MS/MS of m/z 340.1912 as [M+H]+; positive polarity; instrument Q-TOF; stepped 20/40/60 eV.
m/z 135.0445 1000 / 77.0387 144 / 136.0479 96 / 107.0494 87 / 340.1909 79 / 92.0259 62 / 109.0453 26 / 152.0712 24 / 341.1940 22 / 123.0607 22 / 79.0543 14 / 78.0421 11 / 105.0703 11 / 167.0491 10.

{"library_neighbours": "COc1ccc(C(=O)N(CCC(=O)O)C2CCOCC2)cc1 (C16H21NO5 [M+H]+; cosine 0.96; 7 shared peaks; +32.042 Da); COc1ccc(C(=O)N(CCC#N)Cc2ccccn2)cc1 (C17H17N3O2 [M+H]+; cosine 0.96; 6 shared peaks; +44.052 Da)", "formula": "C21H25NO3", "precursor_ion": "C21H26NO3+", "smiles": "COc1ccc(C(=O)NCC2(c3ccccc3C)CCOCC2)cc1"}
